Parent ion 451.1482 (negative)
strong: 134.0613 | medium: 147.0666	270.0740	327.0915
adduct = [M+HCOO]-
neutral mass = 406.1504
formula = C21H21F3N2O3
precursor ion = C22H22F3N2O5-
fragments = 134.0613 C8H8NO-
rdbe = 11
smiles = O=C(Cc1ccccc1)NCCC(=O)N1CCCc2cc(OC(F)(F)F)ccc21
instrument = Bruker timsTOF Pro 2
collision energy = 20/40 eV combined
ccs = 201.1
